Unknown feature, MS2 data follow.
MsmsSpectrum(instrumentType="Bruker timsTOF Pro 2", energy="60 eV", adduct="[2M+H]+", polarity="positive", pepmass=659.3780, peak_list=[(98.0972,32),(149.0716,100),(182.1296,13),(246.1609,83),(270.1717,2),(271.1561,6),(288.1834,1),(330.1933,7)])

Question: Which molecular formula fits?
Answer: C17H23N5O2
Question: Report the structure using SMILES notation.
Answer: Cc1nc(C2CCCCCN2C(=O)c2[nH]nc3c2CCCC3)no1
